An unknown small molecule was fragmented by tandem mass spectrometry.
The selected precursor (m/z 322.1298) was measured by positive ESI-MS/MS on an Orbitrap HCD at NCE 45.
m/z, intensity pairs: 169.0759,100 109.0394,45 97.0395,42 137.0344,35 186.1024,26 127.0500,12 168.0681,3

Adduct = [M+H]+
Formula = C17H15N5O2
Groups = amide, pyridine
Smiles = O=C(Cn1ncccc1=O)NCc1cccnc1-c1cccnc1
